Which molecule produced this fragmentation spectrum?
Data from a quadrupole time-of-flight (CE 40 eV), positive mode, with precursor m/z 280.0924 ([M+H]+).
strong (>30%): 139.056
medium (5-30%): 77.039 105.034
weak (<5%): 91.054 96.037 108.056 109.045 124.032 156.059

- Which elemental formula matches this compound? C13H14FN3OS
- Resolved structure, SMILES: COc1ccc(CSc2nc(C)cc(N)n2)cc1F
- So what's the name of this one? 2-{[(3-fluoro-4-methoxyphenyl)methyl]sulfanyl}-6-methylpyrimidin-4-amine
